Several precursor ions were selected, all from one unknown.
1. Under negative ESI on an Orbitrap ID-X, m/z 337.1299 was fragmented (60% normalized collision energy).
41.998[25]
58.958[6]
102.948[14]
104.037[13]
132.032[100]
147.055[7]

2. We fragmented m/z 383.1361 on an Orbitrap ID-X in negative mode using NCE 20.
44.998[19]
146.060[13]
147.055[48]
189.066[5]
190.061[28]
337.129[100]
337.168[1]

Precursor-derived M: 338.1372 from 337.1299 as [M-H]-; 338.1379 from 383.1361 as [M+HCOO]-.
Question: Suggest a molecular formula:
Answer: C18H18N4O3
Question: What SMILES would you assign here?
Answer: COc1ccn2ncc(C(=O)NC(Cc3ccccc3)C(N)=O)c2c1
